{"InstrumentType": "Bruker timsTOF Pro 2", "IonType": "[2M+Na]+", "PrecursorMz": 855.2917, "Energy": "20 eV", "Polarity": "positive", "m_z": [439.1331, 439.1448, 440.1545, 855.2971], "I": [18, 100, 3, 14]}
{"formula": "C20H24N4O4S"}
